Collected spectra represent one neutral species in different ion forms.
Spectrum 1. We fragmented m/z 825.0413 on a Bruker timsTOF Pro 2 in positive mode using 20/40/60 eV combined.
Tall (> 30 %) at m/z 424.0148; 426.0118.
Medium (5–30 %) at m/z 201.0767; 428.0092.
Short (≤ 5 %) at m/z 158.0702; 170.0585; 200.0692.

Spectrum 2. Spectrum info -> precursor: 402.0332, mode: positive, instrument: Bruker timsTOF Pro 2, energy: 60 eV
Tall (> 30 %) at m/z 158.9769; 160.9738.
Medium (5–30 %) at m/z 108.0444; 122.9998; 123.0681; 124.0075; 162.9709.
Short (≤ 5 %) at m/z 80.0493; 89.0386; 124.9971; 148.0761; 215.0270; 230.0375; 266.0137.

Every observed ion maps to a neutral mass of 401.0260 from 825.0413 as [2M+Na]+; 401.0259 from 402.0332 as [M+H]+.
- Neutral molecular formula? C17H17Cl2NO4S
- Main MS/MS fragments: from the [M+H]+ precursor, 158.9769 C7H5Cl2+; 123.0681 C7H9NO+; 122.9998 C7H4Cl+; 108.0444 C6H6NO+; 89.0386 C7H5+
- What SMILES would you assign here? COc1ccccc1NC(=O)C(C)S(=O)(=O)Cc1ccc(Cl)cc1Cl
- State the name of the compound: 2-[(2,4-dichlorophenyl)methanesulfonyl]-N-(2-methoxyphenyl)propanamide
